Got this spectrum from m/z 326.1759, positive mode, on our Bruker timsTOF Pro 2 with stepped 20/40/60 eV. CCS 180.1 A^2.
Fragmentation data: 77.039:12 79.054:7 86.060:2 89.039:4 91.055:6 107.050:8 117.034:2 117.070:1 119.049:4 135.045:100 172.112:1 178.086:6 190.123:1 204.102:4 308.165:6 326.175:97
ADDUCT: [M+H]+
NEUTRAL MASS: 325.1678
PRECURSOR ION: C20H24NO3+
FRAGMENTS: 135.045 C8H7O2+, 107.050 C7H7O+, 77.039 C6H5+
DIAGNOSTIC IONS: 91.055 = benzyl/tropylium; 77.039 = phenyl
FORMULA: C20H23NO3
GROUPS: carboxylic acid, alcohol, tertiary amine, benzene ring, piperidine
SMILES: O=C(O)c1cccc(CN2CCC(c3ccccc3)C(CO)C2)c1
NAME: rac-3-{[(3R,4R)-3-(hydroxymethyl)-4-phenylpiperidin-1-yl]methyl}benzoic acid
